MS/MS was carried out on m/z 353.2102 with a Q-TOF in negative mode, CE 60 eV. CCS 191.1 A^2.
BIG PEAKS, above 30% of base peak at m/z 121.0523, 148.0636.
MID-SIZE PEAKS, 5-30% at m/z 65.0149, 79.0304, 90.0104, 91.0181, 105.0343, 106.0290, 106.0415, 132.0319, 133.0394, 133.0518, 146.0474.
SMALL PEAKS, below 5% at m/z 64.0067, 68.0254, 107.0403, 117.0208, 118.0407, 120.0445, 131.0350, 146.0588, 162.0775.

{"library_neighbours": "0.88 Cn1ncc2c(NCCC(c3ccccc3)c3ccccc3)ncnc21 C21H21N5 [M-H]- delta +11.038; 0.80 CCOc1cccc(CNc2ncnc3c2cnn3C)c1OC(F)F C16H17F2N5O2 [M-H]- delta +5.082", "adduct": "[M-H]-", "candidate_formulas": "C19H26N6O (+1.9 ppm), C18H31ClN4O (-3.3 ppm), C11H30N8O3S (+3.7 ppm), C17H36FO2PS (+4.8 ppm); 34 CHNOPSFCl formulas within 10 ppm", "formula": "C19H26N6O", "fragments": "148.0636 C6H6N5-, 133.0518 C6H5N4-, 121.0523 C5H5N4-, 106.0290 C6H4NO-, 105.0343 C7H5O-", "smiles": "COc1cccc(NC(CNc2ncnc3c2cnn3C)C(C)(C)C)c1"}
